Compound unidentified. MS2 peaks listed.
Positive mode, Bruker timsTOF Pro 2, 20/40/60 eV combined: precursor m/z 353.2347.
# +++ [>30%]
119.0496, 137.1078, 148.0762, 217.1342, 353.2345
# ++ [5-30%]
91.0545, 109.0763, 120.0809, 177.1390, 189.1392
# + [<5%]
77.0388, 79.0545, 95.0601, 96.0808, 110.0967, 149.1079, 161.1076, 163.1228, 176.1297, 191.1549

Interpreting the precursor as [M+H]+ gives M = 353.2347 - 1.0073, i.e. 352.2274 Da.
At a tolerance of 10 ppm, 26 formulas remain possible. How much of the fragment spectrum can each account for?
C18H29FN4O2 -0.1 ppm, 99%
C19H33N2O2P -1.5 ppm, 99%
C21H28N4O +3.2 ppm, 99%
C18H32N4OS -6.4 ppm, 99%
Result: C21H28N4O (+3.2 ppm, RDBE 10). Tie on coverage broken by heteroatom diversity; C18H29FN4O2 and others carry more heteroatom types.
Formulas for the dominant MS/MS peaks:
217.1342 C13H17N2O+, loss of C8H12N2
177.1390 C11H17N2+, loss of C10H12N2O
148.0762 C9H10NO+, loss of C12H19N3
137.1078 C8H13N2+, loss of C13H16N2O
119.0496 C8H7O+, loss of C13H22N4
Suggested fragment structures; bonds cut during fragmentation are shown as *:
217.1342 *C1CCCN1Cc1cccc(C(=O)NC)c1
177.1390 *CCC(*)c1nc2c(n1C)CCCC2
148.0762 *Cc1cccc(C(=O)NC)c1
137.1078 *c1nc2c(n1C)CCCC2
The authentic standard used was N-methyl-3-{[2-(1-methyl-4,5,6,7-tetrahydro-1H-1,3-benzodiazol-2-yl)pyrrolidin-1-yl]methyl}benzamide, C21H28N4O, SMILES CNC(=O)c1cccc(CN2CCCC2c2nc3c(n2C)CCCC3)c1.
